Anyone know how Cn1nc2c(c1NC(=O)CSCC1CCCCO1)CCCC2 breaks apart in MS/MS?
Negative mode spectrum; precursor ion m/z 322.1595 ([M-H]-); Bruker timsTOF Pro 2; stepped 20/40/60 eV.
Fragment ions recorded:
129.0376;4 / 131.0535;2 / 135.0802;21 / 150.1036;100 / 171.0476;3 / 192.1141;8 / 322.1593;94
Ion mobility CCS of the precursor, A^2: 191.5
